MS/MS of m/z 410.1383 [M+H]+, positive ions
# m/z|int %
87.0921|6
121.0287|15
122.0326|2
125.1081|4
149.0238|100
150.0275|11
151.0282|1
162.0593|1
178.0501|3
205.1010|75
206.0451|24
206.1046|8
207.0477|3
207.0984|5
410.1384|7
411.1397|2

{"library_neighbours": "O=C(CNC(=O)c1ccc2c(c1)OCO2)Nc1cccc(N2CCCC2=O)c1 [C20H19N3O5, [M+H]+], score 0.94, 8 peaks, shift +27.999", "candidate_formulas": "C18H23N3O6S (+0.7 ppm), C14H27F3NO5PS (+2.6 ppm), C20H28NO2PS2 (+2.7 ppm), C20H24ClNO6 (+4.4 ppm); 163 CHNOPSFCl formulas within 10 ppm", "formula": "C18H23N3O6S", "precursor_ion": "C18H24N3O6S+", "smiles": "O=C(NCC(=O)N1CCN(C2CCS(=O)(=O)C2)CC1)c1ccc2c(c1)OCO2", "name": "N-{2-[4-(1,1-dioxo-1lambda6-thiolan-3-yl)piperazin-1-yl]-2-oxoethyl}-1,3-dioxaindane-5-carboxamide", "instrument": "Bruker timsTOF Pro 2", "collision_energy": "20/40/60 eV combined", "ccs": "190.7"}
